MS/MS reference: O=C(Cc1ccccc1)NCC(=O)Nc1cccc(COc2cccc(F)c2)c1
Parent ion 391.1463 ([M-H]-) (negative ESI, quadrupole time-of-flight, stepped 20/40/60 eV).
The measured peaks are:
111.0253 : 0.31
132.0454 : 0.13
162.0796 : 0.38
174.0557 : 0.04
216.0831 : 0.32
273.1052 : 1.00
391.1467 : 0.15
CCS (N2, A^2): 205.5
